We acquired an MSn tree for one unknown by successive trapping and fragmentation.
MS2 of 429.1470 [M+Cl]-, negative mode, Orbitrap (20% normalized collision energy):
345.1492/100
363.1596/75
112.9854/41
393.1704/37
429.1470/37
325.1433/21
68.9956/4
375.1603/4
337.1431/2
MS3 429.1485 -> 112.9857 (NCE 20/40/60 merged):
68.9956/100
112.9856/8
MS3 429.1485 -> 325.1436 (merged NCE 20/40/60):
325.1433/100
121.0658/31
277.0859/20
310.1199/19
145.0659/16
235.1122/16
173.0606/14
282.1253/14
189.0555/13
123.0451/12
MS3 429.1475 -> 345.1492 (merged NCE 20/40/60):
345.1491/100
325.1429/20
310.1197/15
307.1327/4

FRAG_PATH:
C21H27ClFO6- -(CH6ClFO2)-> C20H21O4-
Formula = C21H27FO6
Smiles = CC12C=CC(=O)C=C1CCC1C3CC(O)C(O)(C(=O)CO)C3(C)CC(O)C12F
Name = triamcinolone
